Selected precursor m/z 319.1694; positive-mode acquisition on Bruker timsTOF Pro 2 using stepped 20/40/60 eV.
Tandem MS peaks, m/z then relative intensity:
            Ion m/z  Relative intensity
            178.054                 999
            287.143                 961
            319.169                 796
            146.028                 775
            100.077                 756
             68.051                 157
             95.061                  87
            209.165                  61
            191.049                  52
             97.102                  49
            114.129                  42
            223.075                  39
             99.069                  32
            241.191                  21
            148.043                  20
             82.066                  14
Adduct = [M+H]+
Neutral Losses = CH4O (methanol) to 287.143
Formula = C14H26N2O4S
Rdbe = 3
Groups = amide; methoxy; sulfonamide; pyrrolidine
Smiles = COC1CC(C(=O)NCC2CCC(C)C2)N(S(C)(=O)=O)C1
